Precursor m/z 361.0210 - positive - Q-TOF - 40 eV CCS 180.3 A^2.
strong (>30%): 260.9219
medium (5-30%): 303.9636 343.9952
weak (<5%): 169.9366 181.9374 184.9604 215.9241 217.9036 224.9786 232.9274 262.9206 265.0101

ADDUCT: [M+H]+
FRAGMENTS: 343.9952 C13H15BrNO3S+; 303.9636 C10H11BrNO3S+; 260.9219 C8H6BrO3S+; 232.9274 C7H6BrO2S+; 215.9241 C7H5BrOS+; 181.9374 C7H3BrO+
FORMULA: C13H17BrN2O3S
RDBE: 6
GROUPS: amide; secondary amine; benzene ring; piperazine; aryl bromide
SMILES: CC1CN(C(=O)c2ccc(Br)c(S(C)(=O)=O)c2)CCN1
